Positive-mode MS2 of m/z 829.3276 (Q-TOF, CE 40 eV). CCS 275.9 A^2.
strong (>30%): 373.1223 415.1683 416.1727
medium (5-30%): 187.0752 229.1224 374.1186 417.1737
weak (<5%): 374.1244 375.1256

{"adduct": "[2M+H]+", "formula": "C22H26N2O4S", "fragments": "415.1683 C22H27N2O4S+; 229.1224 C15H17O2+; 187.0752 C12H11O2+", "smiles": "CC(C)c1ccc2c(c1)C1(CCO2)CC1C(=O)NCc1cccc(S(N)(=O)=O)c1"}
